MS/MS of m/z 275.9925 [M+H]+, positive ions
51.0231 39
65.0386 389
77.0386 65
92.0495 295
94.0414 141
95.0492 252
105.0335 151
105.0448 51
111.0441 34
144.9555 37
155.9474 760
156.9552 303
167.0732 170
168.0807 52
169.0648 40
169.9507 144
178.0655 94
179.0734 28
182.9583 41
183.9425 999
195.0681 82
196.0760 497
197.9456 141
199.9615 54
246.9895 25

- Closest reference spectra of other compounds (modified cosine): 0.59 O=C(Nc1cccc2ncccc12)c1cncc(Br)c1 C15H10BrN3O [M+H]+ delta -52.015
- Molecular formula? C13H9NOSe
- Interpreted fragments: 197.9456 C7H4NOSe+, 169.9507 C6H4NSe+, 77.0386 C6H5+
- Key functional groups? benzene ring
- Tentative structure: c1(=O)c2ccccc2[se]n1-c1ccccc1
- Known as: ebselen
- Which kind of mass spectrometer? Orbitrap ID-X
- Collision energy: NCE 60%
